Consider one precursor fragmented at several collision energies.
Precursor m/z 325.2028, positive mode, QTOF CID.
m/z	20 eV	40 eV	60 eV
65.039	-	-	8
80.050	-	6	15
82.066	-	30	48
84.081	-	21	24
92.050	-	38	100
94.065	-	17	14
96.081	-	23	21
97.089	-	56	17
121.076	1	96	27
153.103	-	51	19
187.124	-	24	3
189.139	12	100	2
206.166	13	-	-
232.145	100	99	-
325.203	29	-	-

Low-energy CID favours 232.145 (C13H18N3O+), whereas high-energy CID favours 92.050 (C6H6N+).
1. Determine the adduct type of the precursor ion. [M+H]+
2. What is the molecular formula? C19H24N4O
3. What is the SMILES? c1cccnc1CN1CCC(NC(=O)Nc2ccccc2)C(C)C1
